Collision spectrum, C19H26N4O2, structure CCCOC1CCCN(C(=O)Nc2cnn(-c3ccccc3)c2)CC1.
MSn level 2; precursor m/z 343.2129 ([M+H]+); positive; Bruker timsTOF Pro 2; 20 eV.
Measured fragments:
**Dominant, above 30% of base peak** 142.0869 [C7H12NO2+] 184.1338 [C10H18NO2+] 343.2131 [C19H27N4O2+]
**Intermediate, 5-30%** 98.0970 [C6H12N+] 130.0870 186.0672 [C10H8N3O+] 283.1560 [C16H19N4O+]
**Minor, below 5%** 88.0396 124.0761 [C7H10NO+] 158.1546 [C9H20NO+]
